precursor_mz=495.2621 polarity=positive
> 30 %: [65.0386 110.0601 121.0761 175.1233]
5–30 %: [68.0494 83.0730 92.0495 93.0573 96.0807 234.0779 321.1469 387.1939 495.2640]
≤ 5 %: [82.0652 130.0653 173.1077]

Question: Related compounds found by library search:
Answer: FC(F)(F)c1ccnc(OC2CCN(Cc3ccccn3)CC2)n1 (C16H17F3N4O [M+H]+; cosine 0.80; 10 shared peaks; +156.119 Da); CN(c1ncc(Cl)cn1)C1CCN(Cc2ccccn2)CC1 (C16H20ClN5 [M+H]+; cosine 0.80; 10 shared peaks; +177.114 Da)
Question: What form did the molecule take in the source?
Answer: [M+H]+
Question: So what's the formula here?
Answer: C28H30N8O
Question: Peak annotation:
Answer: 175.1233 C11H15N2+, 121.0761 C7H9N2+, 65.0386 C5H5+
Question: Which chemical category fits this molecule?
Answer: Organoheterocyclic compounds > Indoles and derivatives > Indoles
Question: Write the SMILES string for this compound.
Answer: c1cncc(CN2CCC(n3ncc4c(N5CCOCC5)nc(-c5ccc6[nH]ccc6c5)nc43)CC2)c1
Question: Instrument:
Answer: Orbitrap ID-X, MSn scans merged into one pseudo-MS2
Question: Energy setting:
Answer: merged NCE 20/40/45/60
